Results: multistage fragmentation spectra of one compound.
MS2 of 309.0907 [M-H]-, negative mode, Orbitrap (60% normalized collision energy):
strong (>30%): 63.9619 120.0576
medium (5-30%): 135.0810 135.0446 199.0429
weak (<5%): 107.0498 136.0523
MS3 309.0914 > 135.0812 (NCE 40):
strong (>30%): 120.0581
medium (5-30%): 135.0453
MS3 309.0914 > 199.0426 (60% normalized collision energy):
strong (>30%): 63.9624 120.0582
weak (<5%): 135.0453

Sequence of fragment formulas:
C14H17N2O4S- -(C5H6N2O3S)-> C9H11O-
C14H17N2O4S- -(C5H6N2O)-> C9H11O3S-
- Write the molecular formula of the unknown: C14H18N2O4S
- Enter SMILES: COc1c(C)cc(C)cc1S(=O)(=O)Nc1c(C)noc1C
- What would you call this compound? N-(3,5-dimethyl-1,2-oxazol-4-yl)-2-methoxy-3,5-dimethylbenzene-1-sulfonamide
